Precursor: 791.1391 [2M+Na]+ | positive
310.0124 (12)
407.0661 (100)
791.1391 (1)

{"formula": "C17H15F3N2O3S", "precursor_ion": "C34H30F6N4NaO6S2+", "instrument": "Bruker timsTOF Pro 2", "collision_energy": "20/40/60 eV combined", "ccs": "242.1"}
